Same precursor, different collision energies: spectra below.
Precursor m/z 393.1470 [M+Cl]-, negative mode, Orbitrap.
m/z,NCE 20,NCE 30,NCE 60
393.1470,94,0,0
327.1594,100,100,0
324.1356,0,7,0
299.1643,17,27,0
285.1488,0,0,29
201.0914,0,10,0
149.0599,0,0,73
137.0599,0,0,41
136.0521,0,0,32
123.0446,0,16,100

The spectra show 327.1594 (C20H23O4-) as the strongest signal at low energy, with 123.0446 (C7H7O2-) taking its place at high energy.
1. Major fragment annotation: 327.1594 C20H23O4-; 299.1643 C19H23O3-; 285.1488 C18H21O3-; 201.0914 C13H13O2-; 149.0599 C9H9O2-; 137.0599 C8H9O2-; 136.0521 C8H8O2-; 123.0446 C7H7O2-
2. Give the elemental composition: C21H26O5
3. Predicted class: Steroids and steroid derivatives / Hydroxysteroids
4. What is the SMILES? CC12C=CC(=O)C=C1CCC1C2C(=O)CC2(C)C1CCC2(O)C(=O)CO
5. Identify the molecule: prednisone
